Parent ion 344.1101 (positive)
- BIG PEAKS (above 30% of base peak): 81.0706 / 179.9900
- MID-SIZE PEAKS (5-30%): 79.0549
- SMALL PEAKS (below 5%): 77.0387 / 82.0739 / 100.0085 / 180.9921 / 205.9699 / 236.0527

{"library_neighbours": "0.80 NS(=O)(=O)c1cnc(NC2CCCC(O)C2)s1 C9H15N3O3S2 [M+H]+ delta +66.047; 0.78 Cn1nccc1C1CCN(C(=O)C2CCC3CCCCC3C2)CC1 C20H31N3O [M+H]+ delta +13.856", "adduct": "[M+H]+", "formula": "C14H21N3O3S2", "smiles": "CC(C)(C)NS(=O)(=O)c1cnc(NC(=O)C2(C)C=CCC2)s1", "instrument": "Bruker timsTOF Pro 2", "collision_energy": "40 eV", "ccs": "185.2"}
